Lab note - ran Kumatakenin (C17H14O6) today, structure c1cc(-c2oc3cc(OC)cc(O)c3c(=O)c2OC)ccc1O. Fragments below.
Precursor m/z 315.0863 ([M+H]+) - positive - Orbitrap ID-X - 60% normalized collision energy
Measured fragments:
299.0549 100
257.0443 88
300.0627 55
271.0601 48
121.0283 43
229.0496 35
272.0680 24
150.0310 17
